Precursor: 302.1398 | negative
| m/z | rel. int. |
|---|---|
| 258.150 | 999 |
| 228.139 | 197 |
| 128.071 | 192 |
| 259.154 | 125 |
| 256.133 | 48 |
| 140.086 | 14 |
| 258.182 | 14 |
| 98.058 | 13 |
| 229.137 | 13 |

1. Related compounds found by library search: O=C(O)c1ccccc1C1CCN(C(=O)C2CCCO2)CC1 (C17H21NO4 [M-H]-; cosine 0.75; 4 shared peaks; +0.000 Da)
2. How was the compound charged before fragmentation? [M-H]-
3. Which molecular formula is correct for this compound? C17H21NO4
4. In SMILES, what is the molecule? O=C(C1CCOC1)N1CCC(C(=O)O)(c2ccccc2)CC1
5. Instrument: Bruker timsTOF Pro 2
6. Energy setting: 20 eV
7. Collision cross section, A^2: 201.0
